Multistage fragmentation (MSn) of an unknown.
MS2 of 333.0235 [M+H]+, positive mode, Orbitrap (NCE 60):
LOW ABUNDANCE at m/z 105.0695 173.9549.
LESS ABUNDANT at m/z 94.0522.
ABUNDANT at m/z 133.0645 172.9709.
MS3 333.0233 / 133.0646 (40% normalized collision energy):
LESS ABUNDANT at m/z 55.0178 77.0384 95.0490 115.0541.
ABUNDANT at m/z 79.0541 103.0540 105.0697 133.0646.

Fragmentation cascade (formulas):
C15H14BrN2O2+, minus C6H5BrN2O gives C9H9O+
FORMULA	C15H13BrN2O2
SMILES	O=C(Cc1ccc2c(c1)CCO2)Nc1ccc(Br)cn1
